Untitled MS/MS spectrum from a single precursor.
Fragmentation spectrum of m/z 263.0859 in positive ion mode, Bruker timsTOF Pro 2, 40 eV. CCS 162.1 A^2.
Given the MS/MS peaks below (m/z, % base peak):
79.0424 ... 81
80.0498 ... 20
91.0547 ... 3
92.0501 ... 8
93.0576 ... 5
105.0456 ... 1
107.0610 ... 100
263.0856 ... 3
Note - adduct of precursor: [M+H]+
What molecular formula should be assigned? C13H14N2O2S
Q: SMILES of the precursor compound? n1cccc(CNS(=O)(=O)c2ccccc2C)c1
